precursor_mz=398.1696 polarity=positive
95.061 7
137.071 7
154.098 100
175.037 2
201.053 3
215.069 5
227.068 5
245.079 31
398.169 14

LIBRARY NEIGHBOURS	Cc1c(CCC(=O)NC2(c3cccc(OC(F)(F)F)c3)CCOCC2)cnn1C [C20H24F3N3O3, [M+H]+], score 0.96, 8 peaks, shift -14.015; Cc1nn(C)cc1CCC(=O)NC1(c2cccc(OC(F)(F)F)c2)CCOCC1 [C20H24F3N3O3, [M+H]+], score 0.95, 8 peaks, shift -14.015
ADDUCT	[M+H]+
NEUTRAL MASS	397.1613
FORMULA	C19H22F3N3O3
PRECURSOR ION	C19H23F3N3O3+
FRAGMENTS	245.079 C12H12F3O2+; 227.068 C12H10F3O+; 215.069 C11H10F3O+; 137.071 C7H9N2O+
GROUPS	amide, benzene ring, pyrazole, trifluoromethyl
SMILES	Cn1cc(CCC(=O)NC2(c3cccc(OC(F)(F)F)c3)CCOCC2)cn1
INSTRUMENT	Bruker timsTOF Pro 2
COLLISION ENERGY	20 eV
CCS	185.1
